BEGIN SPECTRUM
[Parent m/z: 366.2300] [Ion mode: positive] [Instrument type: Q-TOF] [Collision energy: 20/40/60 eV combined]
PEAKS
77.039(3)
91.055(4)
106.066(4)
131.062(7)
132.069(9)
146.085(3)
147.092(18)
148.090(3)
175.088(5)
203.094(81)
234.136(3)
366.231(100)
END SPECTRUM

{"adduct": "[M+H]+", "precursor_ion": "C21H28N5O+", "formula": "C21H27N5O", "groups": "amide; benzene ring; pyrazole", "smiles": "Cc1nn(C)c(C)c1-c1cc(C(=O)N(C)C(c2ccccc2)C(C)C)[nH]n1"}
